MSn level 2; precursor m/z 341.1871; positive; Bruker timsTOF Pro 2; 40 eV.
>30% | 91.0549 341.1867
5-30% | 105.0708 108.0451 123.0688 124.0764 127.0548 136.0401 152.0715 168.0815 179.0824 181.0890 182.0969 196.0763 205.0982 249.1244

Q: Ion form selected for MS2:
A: [M+H]+
Q: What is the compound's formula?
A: C20H24N2O3
Q: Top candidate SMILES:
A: COc1cc(C(=O)N2CCC(COCc3ccccc3)C2)cc(C)n1
Q: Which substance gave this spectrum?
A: 4-{3-[(benzyloxy)methyl]pyrrolidine-1-carbonyl}-2-methoxy-6-methylpyridine
